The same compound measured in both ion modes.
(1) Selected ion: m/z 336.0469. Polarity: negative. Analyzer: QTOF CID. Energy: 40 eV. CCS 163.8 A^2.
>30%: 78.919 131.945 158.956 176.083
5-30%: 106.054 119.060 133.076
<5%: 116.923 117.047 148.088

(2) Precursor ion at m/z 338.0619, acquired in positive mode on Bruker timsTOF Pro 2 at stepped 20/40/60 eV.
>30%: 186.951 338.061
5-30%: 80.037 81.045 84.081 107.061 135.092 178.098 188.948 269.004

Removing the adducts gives 337.0542 from 336.0469 as [M-H]-, 337.0546 from 338.0619 as [M+H]+.
Question: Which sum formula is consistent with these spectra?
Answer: C13H16BrN5O
Question: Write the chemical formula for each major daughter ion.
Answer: from the [M+H]+ precursor, 186.951 C5H4BrN2O+; 178.098 C9H12N3O+; 135.092 C8H11N2+; 107.061 C6H7N2+; 84.081 C5H10N+
Question: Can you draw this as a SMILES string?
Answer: Cn1ncc(Br)c1C(=O)N1CCCCC1c1ncc[nH]1
